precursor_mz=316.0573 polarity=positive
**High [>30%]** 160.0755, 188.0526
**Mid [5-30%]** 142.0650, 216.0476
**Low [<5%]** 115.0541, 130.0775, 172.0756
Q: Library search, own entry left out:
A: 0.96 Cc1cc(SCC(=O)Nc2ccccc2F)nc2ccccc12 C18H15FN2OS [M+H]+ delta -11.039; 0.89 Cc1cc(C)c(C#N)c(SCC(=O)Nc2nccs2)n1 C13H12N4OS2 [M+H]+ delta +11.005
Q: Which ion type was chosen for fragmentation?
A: [M+H]+
Q: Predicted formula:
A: C15H13N3OS2
Q: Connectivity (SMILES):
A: Cc1cc(SCC(=O)Nc2nccs2)nc2ccccc12
Q: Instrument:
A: Orbitrap ID-X
Q: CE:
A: 60% (normalized)
